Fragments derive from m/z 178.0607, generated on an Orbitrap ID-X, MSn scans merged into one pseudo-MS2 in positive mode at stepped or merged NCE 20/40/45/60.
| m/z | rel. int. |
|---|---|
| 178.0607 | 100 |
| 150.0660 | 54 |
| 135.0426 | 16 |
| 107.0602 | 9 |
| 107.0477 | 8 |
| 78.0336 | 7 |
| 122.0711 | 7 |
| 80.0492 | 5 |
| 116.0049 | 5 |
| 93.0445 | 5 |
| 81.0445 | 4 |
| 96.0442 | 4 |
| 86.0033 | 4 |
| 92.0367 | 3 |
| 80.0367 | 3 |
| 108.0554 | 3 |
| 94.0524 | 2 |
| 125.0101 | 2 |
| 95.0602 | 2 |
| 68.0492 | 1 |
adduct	[M+H]+
formula	C8H7N3O2
smiles	n1cccc2c1nc(C(=O)O)n2C
